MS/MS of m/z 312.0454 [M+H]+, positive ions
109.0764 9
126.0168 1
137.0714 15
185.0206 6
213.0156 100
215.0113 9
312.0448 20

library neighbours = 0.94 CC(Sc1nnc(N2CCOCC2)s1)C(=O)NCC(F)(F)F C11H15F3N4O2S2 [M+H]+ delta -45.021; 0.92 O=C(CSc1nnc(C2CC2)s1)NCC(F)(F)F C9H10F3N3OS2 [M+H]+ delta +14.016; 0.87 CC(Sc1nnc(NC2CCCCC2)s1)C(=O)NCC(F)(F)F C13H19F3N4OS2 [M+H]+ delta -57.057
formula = C10H12F3N3OS2
precursor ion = C10H13F3N3OS2+
smiles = CC(Sc1nnc(C2CC2)s1)C(=O)NCC(F)(F)F
instrument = Bruker timsTOF Pro 2
collision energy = 20 eV
ccs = 164.3
